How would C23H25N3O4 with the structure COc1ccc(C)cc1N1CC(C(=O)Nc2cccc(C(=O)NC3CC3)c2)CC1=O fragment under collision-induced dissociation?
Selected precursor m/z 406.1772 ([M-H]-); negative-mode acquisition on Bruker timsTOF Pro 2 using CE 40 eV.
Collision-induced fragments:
mz,intensity,formula
130.0664,36,C9H8N-
146.0614,169,C9H8NO-
173.0710,23,C10H9N2O-
174.0555,79,C10H8NO2-
175.0640,63,C10H9NO2-
175.0878,147,C10H11N2O-
190.0878,60,C11H12NO2-
201.0669,101,C11H9N2O2-
213.1032,83,C13H13N2O-
214.0865,33,C13H12NO2-
218.0827,106,C12H12NO3-
229.0985,999,C13H13N2O2-
257.0938,976,C14H13N2O3-
Collision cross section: 212.1
